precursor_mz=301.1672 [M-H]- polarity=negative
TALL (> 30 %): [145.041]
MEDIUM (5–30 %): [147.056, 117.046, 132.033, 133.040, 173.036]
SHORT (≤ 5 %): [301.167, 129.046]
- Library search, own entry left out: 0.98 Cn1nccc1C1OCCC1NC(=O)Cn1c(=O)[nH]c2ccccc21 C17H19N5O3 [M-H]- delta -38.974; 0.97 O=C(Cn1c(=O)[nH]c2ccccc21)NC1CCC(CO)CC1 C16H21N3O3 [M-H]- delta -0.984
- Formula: C16H22N4O2
- Top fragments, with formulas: 147.056 C8H7N2O-, 145.041 C8H5N2O-, 133.040 C7H5N2O-, 132.033 C7H4N2O-, 117.046 C7H5N2-
- Inferred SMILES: c1ccc2c(c1)[nH]c(=O)n2CC(=O)N1CCCC(C)C1CN
- Instrument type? Bruker timsTOF Pro 2
- Collision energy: 40 eV
- Collision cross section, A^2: 173.4
